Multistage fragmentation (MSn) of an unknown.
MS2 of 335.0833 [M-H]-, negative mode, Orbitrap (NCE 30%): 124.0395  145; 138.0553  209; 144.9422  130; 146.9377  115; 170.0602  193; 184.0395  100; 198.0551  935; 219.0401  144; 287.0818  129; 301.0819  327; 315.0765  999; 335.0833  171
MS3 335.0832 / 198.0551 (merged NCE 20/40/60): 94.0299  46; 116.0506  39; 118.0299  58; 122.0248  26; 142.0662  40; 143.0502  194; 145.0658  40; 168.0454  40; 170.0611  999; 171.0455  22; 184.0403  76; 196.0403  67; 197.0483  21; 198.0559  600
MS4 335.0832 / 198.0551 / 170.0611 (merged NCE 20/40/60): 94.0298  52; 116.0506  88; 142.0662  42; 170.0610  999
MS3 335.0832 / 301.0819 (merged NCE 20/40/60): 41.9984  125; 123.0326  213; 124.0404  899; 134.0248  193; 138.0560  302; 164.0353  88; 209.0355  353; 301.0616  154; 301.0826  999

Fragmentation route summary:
C19H12FN2O3-, minus C7H4FNO gives C12H8NO2-, minus CO gives C11H8NO-
{"formula": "C19H13FN2O3", "smiles": "Cn1c(C(=O)Nc2ccccc2F)cc2c(=O)oc3ccccc3c21", "name": "N-(2-FLUOROPHENYL)-1-METHYL-4-OXO-1H,4H-CHROMENO[4,3-B]PYRROLE-2-CARBOXAMIDE"}
